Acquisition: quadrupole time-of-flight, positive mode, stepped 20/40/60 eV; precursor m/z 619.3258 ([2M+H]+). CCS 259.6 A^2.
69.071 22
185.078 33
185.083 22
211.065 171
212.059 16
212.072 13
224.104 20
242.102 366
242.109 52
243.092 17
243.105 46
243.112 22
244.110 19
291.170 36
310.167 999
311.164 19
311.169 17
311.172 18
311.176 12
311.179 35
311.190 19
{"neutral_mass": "309.1590", "formula": "C17H19N5O", "fragments": "310.167 C17H20N5O+, 242.102 C12H12N5O+", "smiles": "CC(C1CC1)N(C)C(=O)c1ccc(-n2ncc(C#N)c2N)cc1"}
